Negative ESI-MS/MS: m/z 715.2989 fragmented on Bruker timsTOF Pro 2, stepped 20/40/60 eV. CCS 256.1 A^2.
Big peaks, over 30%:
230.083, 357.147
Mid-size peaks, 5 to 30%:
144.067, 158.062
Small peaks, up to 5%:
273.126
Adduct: [2M-H]-
Formula: C19H22N2O5
Precursor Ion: C38H43N4O10-
Fragments: 357.147 C19H21N2O5-; 158.062 C10H8NO-; 144.067 C6H10NO3-
Smiles: O1CCN(C(=O)CCCc2ncc(-c3ccccc3)o2)CC1CC(=O)O
